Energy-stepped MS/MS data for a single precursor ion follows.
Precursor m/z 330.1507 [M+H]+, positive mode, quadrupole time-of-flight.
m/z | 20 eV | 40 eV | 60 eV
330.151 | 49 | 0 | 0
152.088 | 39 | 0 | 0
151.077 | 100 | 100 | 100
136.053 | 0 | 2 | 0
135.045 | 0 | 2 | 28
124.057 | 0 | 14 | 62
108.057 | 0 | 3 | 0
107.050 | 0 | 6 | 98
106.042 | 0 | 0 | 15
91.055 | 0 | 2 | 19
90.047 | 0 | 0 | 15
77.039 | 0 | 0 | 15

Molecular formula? C19H20FNO3. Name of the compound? 2-(3,4-dimethoxyphenyl)-1-(7-fluoro-1,2,3,4-tetrahydroquinolin-1-yl)ethan-1-one. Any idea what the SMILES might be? Fc1ccc2c(c1)N(C(=O)Cc1ccc(OC)c(OC)c1)CCC2.
